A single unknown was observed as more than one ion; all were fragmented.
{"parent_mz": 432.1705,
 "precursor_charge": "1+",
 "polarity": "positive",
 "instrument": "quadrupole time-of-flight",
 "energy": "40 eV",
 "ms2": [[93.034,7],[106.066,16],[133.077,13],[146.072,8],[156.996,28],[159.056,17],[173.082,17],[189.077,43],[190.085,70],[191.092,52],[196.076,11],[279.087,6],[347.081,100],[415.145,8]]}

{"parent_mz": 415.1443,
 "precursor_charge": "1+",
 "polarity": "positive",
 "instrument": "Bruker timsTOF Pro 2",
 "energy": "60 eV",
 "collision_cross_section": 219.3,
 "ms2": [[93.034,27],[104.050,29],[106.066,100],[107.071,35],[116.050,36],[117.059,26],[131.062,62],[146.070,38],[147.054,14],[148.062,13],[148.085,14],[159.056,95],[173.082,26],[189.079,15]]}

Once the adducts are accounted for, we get 414.1367 from 432.1705 as [M+NH4]+, 414.1370 from 415.1443 as [M+H]+.
Formula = C20H22N4O4S
Fragments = from the [M+NH4]+ precursor, 347.081 C15H15N4O4S+; 191.092 C9H11N4O+; 189.077 C9H9N4O+; 159.056 C9H7N2O+; 156.996 C6H5O3S+
Smiles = Cc1c(NS(=O)(=O)c2ccc(OC3CCCC3)cc2)cccc1-n1cn[nH]c1=O
Name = 4-(cyclopentyloxy)-N-[2-methyl-3-(5-oxo-4,5-dihydro-1H-1,2,4-triazol-4-yl)phenyl]benzene-1-sulfonamide
